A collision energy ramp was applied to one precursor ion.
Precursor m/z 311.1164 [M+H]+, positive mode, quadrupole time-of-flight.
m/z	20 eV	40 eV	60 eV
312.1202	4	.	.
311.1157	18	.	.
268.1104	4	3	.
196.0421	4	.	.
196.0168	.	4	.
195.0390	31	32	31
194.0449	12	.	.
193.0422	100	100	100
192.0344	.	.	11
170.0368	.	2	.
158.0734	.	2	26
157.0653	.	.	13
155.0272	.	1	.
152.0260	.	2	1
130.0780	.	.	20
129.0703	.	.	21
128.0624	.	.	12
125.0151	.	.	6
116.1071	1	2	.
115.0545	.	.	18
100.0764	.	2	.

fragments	193.0422 C11H10ClO+; 192.0344 C11H9ClO+; 157.0653 C11H9O+; 130.0780 C10H10+; 129.0703 C10H9+; 128.0624 C10H8+; 115.0545 C9H7+
formula	C15H19ClN2O3
smiles	Cc1cc2c(cc1Cl)C1CC(C)(O2)N(CCCO)C(=O)N1
name	4-chloro-10-(3-hydroxypropyl)-5,9-dimethyl-8-oxa-10,12-diazatricyclo[7.3.1.0,2,7]trideca-2(7),3,5-trien-11-one
